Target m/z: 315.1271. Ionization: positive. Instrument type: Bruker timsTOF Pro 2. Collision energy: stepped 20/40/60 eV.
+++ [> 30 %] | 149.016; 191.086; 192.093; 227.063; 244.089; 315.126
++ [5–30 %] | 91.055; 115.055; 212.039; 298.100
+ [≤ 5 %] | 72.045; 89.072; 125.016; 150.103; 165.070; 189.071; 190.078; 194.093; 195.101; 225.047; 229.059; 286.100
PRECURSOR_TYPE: [M+H]+. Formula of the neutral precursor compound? C18H19ClN2O. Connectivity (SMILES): NCCC(=O)N1Cc2cc(Cl)ccc2CC1c1ccccc1. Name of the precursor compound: 3-amino-1-(7-chloro-3-phenyl-1,2,3,4-tetrahydroisoquinolin-2-yl)propan-1-one.
